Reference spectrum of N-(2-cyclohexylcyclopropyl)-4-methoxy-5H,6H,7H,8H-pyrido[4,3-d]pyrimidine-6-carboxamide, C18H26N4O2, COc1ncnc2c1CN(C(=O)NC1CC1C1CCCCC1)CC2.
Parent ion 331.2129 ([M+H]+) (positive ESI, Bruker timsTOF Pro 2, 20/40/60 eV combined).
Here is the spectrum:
strong (>30%): 137.072 [C7H9N2O+] 192.078 [C9H10N3O2+] 331.215 [C18H27N4O2+]
medium (5-30%): 96.045 [C5H6NO+] 151.051 166.098 [C8H12N3O+]
weak (<5%): 80.050 [C5H6N+] 107.061 [C6H7N2+]
CCS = 189.8
